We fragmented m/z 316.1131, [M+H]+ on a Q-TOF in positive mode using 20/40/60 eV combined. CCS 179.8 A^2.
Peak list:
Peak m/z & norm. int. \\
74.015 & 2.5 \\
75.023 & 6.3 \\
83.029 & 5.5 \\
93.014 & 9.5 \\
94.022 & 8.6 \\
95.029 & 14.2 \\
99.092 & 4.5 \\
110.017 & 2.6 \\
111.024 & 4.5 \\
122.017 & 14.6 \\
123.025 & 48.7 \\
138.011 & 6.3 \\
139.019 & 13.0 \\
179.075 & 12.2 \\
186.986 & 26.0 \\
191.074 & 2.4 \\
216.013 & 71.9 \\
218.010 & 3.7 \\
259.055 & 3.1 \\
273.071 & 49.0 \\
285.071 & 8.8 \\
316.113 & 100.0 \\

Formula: C13H18FN3O3S
Smiles: CNS(=O)(=O)c1ccc(F)c(C(=O)N2CCN(C)CC2)c1
